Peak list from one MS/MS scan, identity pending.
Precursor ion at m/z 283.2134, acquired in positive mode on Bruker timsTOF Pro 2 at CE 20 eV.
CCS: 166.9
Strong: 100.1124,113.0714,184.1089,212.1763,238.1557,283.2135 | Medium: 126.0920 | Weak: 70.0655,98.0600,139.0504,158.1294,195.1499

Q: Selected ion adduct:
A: [M+H]+
Q: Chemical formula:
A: C14H26N4O2
Q: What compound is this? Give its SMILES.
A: C1C(NC(=O)N(CC)CC(=C)C)CCN1C(=O)NCC
